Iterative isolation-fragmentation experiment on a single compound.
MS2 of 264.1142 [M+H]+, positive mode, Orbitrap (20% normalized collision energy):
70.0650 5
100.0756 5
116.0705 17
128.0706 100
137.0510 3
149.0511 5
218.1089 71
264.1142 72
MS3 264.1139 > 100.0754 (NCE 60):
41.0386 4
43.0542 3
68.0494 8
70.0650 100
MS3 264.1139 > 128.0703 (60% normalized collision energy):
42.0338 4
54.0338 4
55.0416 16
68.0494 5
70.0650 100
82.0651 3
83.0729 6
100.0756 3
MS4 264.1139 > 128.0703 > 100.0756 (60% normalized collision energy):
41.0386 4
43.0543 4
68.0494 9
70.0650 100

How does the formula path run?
C13H15FN3O2+ -(C8H5FN2O)-> C5H10NO+
C13H15FN3O2+ -(C7H5FN2)-> C6H10NO2+ -(CO)-> C5H10NO+
What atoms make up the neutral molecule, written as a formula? C13H14FN3O2. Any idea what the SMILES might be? O=C(O)C1CCCN1Cc1nc2c(F)cccc2[nH]1.
